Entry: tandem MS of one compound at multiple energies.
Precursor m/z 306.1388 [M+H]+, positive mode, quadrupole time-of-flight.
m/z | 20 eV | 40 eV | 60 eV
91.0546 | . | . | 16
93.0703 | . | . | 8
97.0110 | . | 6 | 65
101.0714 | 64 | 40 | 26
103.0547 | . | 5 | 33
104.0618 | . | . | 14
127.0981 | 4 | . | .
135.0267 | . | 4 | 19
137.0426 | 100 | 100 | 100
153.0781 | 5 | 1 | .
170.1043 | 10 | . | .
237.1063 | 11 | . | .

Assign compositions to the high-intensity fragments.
237.1063 C12H17N2OS+, 170.1043 C6H12N5O+, 137.0426 C8H9S+, 135.0267 C8H7S+, 101.0714 C4H9N2O+, 97.0110 C5H5S+
MolecularFormula:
C14H19N5OS
Deduced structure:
CC(Cn1cncn1)NC(=O)NC1CCCc2sccc21
